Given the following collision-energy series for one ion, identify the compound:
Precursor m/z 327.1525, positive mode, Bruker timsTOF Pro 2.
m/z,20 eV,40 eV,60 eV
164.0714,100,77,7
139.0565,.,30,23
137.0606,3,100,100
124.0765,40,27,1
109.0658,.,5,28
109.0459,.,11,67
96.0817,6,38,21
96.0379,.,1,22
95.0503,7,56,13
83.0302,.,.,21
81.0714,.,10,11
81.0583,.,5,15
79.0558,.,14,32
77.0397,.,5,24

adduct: [M+H]+
fragments: 96.0817 C6H10N+; 81.0714 C6H9+; 81.0583 C5H7N+
formula: C16H20F2N2O3
smiles: C=C1CCN(C(=O)NCc2cc(OC)ccc2OC(F)F)CC1
